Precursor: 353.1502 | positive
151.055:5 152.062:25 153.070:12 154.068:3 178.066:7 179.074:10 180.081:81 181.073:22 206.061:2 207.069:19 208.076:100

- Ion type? [M+H]+
- Anyone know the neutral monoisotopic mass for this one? 352.1423
- What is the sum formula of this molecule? C20H20N2O4
- Major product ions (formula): 208.076 C14H10NO+, 207.069 C14H9NO+, 180.081 C13H10N+
- Canonical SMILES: O=C(CC1OCCCO1)NC(c1cccnc1)c1cc2ccccc2o1
- Which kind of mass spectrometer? Bruker timsTOF Pro 2
- Collision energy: 60 eV
- CCS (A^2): 188.2
